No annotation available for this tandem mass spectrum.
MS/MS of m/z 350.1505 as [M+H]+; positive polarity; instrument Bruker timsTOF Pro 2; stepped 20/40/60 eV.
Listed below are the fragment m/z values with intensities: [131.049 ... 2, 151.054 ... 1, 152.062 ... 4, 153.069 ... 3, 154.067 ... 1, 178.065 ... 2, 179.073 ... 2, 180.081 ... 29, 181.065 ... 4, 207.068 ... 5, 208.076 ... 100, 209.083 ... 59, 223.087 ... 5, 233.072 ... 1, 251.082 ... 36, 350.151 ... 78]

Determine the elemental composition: C20H19N3O3
Give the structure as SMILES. O=C(NCC1CC1)C(=O)NC(c1cccnc1)c1cc2ccccc2o1
